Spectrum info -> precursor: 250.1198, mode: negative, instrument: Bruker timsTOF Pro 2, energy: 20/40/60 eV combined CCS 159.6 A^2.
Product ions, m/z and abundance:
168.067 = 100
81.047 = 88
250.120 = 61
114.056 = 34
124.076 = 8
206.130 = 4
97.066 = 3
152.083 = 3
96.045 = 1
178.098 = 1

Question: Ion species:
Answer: [M-H]-
Question: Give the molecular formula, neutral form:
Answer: C12H17N3O3
Question: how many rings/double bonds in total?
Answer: 6
Question: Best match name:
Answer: (1s,3s)-3-[3-(4-methyl-1H-pyrazol-1-yl)propanamido]cyclobutane-1-carboxylic acid
Question: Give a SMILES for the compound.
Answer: Cc1cnn(CCC(=O)NC2CC(C(=O)O)C2)c1
